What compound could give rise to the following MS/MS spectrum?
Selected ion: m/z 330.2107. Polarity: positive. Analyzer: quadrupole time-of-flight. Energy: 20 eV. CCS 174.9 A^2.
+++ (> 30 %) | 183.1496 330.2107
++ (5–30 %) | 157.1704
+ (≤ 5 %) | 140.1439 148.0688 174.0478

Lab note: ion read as [M+H]+, so M = 330.2107 - 1.0073 = 329.2034 Da.
Of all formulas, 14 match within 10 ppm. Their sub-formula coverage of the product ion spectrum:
C17H29ClFN3 +0.1 ppm, 12%
C15H25F2N5O +2.1 ppm, 100%
C15H28FN5S -4.6 ppm, 99%
C18H24FN5 +5.6 ppm, 100%
C14H27N5O4 -8.8 ppm, 98%
Candidates C15H25F2N5O and C18H24FN5 share identical fragment coverage; final call C15H25F2N5O (+2.1 ppm, RDBE 5).
Diagnostic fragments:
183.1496 C10H19N2O+, loss of C5H7F2N3
157.1704 C9H21N2+, loss of C6H5F2N3O
Assign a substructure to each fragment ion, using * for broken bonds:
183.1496 *C(=O)NCC1N(C)CCCC1(C)C
157.1704 *NCC1N(C)CCCC1(C)C
Spectrum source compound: CN1CCCC(C)(C)C1CNC(=O)NCc1nccn1C(F)F, C15H25F2N5O.
